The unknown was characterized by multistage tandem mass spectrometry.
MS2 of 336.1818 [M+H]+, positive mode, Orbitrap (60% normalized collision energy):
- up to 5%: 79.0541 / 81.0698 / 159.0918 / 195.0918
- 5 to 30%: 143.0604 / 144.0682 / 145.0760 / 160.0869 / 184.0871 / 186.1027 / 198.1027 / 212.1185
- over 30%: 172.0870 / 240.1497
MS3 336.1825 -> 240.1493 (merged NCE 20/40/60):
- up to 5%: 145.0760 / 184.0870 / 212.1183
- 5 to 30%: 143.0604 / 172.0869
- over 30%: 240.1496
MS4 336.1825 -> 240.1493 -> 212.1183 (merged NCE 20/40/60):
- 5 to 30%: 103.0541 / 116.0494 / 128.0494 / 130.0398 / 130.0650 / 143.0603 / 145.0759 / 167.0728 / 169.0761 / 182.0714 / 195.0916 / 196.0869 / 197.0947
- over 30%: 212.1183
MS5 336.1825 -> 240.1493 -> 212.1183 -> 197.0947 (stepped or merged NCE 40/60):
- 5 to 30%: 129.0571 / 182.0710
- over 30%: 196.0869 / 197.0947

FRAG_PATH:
C19H22N5O+ -(C4H4N2O)-> C15H18N3+ -(C2H4)-> C13H14N3+ -(CH3)-> C12H11N3+
Q: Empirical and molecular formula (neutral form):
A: C19H21N5O
Q: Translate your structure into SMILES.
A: Cc1nnc(N2CCC(COc3cnccn3)CC2)c2ccccc12
